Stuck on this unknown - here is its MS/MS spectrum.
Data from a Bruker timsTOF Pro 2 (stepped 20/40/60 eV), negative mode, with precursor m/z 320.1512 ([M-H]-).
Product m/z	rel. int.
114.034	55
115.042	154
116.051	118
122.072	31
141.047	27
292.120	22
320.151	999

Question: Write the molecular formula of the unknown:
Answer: C18H19N5O
Question: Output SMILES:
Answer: CCNc1cc2c(nn1)CCN(C(=O)c1ccc3cc[nH]c3c1)C2
Question: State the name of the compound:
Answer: N-ethyl-6-(1H-indole-6-carbonyl)-5H,6H,7H,8H-pyrido[4,3-c]pyridazin-3-amine
